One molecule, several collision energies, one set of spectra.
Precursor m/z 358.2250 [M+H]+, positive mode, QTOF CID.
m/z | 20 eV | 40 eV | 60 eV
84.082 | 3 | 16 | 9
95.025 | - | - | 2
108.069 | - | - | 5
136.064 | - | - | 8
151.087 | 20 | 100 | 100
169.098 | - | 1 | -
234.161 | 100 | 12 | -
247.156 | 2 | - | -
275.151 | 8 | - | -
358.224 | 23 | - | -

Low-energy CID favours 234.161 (C13H20N3O+), whereas high-energy CID favours 151.087 (C8H11N2O+).
1. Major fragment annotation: 234.161 C13H20N3O+; 151.087 C8H11N2O+; 84.082 C5H10N+
2. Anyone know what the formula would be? C19H27N5O2
3. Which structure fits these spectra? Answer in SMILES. C1CCCC(c2nnc(C3CCC3)o2)N1C(=O)c1cc(C(C)(C)C)n[nH]1
